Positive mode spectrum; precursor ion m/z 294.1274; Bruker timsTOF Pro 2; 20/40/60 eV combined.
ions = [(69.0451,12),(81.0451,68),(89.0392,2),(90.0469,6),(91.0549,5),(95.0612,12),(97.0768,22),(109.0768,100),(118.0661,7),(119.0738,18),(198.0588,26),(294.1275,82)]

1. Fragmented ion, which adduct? [M+H]+
2. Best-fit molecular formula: C14H19N3O2S
3. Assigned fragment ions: 198.0588 C9H12NO2S+, 119.0738 C8H9N+, 109.0768 C6H9N2+, 97.0768 C5H9N2+, 81.0451 C4H5N2+
4. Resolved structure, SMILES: CCn1nccc1CNc1ccc(C)c(S(C)(=O)=O)c1
